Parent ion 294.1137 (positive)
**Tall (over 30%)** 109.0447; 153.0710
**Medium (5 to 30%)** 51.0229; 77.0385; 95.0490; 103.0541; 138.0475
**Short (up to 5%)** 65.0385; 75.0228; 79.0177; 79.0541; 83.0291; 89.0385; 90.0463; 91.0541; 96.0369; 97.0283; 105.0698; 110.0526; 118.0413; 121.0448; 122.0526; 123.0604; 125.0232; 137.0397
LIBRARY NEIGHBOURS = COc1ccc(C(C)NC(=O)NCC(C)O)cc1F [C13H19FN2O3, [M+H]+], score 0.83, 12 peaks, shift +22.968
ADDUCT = [M+H]+
CANDIDATE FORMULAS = C15H16FNO4 (+0.3 ppm), C10H19F4NO2S (-2.9 ppm), C10H16F5NO3 (+4.7 ppm); 17 CHNOPSFCl formulas within 5 ppm
FORMULA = C15H16FNO4
GROUPS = carboxylic acid, methoxy, secondary amine, benzene ring, furan, aryl fluoride
NAME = 5-({[1-(3-fluoro-4-methoxyphenyl)ethyl]amino}methyl)furan-2-carboxylic acid
SMILES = COc1ccc(C(C)NCc2ccc(C(=O)O)o2)cc1F
INSTRUMENT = Orbitrap ID-X, MSn scans merged into one pseudo-MS2
COLLISION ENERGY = stepped or merged NCE 15/20/40/60
